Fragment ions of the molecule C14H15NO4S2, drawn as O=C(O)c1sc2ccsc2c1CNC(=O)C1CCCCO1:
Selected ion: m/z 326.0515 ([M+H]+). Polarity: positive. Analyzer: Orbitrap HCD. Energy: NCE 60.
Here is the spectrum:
41.0387[6] <C3H5+>, 43.0179[18] <C2H3O+>, 55.0543[5] <C4H7+>, 57.0335[5] <C3H5O+>, 57.0699[41] <C4H9+>, 67.0542[53] <C5H7+>, 71.0491[4] <C4H7O+>, 85.0648[98] <C5H9O+>, 97.0107[63], 109.0107[3], 134.0062[3], 140.9829[64] <C6H5S2+>, 152.9829[78] <C7H5S2+>, 166.9624[2] <C7H3OS2+>, 167.9940[22] <C7H6NS2+>, 168.9780[8] <C7H5OS2+>, 177.9784[3] <C8H4NS2+>, 194.9571[4] <C8H3O2S2+>, 195.9888[100] <C8H6NOS2+>, 196.9729[93] <C8H5O2S2+>
